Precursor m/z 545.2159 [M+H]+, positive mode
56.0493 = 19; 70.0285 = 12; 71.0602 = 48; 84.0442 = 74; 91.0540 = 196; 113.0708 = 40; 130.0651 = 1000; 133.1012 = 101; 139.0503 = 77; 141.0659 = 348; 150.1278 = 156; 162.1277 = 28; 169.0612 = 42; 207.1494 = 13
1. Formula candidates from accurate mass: C26H33N4O7P (-0.1 ppm), C26H39ClFN2O3PS (-1.0 ppm), C19H38F5N4O2PS2 (-1.4 ppm), C25H32ClF3N4O4 (+4.1 ppm); 248 CHNOPSFCl formulas within 5 ppm
2. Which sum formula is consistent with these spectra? C26H33N4O7P
3. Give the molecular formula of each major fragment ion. 141.0659 C6H9N2O2+; 130.0651 C9H8N+; 91.0540 C7H7+
4. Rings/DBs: 13
5. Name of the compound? BRCA1-IN-2
6. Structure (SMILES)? O=C(CNC(=O)C(COP(=O)(O)O)NC(=O)CCc1c[nH]c2ccccc12)NCCCCc1ccccc1
7. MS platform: Orbitrap ID-X
8. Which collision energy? NCE 60
